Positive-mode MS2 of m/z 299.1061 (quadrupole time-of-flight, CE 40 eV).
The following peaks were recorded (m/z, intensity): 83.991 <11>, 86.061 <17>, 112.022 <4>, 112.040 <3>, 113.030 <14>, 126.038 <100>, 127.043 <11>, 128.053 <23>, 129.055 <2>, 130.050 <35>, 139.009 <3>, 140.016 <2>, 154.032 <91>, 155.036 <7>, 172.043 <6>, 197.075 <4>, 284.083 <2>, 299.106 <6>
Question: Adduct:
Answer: [M+H]+
Question: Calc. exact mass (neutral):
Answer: 298.0987
Question: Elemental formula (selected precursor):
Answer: C13H19N2O4S+
Question: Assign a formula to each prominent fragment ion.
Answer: 197.075 C9H13N2OS+, 154.032 C7H8NOS+, 130.050 C5H8NO3+, 128.053 C6H10NS+, 126.038 C6H8NS+, 113.030 C5H7NS+, 86.061 C4H8NO+, 83.991 C3H2NS+
Question: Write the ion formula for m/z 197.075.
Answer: C9H13N2OS+
Question: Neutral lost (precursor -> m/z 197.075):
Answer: C4H6O3
Question: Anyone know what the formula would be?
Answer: C13H18N2O4S
Question: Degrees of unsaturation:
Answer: 6
Question: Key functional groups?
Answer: carboxylic acid, amide, morpholine, thiazole
Question: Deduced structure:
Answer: CC(C)c1ncc(C(=O)N2CCOCC2CC(=O)O)s1
Question: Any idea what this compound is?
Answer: 2-{4-[2-(propan-2-yl)-1,3-thiazole-5-carbonyl]morpholin-3-yl}acetic acid
